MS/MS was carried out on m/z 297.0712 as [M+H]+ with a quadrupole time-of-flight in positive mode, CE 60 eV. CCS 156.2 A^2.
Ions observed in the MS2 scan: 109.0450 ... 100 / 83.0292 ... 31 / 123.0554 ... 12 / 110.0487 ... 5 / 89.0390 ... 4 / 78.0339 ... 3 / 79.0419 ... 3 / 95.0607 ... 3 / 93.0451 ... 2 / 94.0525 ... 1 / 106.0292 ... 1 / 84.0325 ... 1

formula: C13H13FN2O3S
smiles: COc1cccnc1NS(=O)(=O)Cc1cccc(F)c1
